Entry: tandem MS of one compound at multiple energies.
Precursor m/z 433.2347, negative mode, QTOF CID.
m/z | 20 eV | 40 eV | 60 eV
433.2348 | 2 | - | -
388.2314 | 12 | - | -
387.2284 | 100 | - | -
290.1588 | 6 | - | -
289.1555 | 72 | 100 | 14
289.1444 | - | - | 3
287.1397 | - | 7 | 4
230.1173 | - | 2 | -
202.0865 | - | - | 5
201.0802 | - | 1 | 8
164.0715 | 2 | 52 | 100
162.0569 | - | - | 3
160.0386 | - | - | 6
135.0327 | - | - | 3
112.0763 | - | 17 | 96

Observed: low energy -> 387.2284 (C22H31N2O4-) base peak; high energy -> 164.0715 (C9H10NO2-) base peak.
- What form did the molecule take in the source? [M+HCOO]-
- Fragment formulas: 387.2284 C22H31N2O4-, 289.1555 C16H21N2O3-, 164.0715 C9H10NO2-, 112.0763 C6H10NO-
- Elemental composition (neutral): C22H32N2O4
- Report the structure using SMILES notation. CCOc1ccc(C(=O)N2CCC(NC(=O)CC3(O)CCCCC3)CC2)cc1
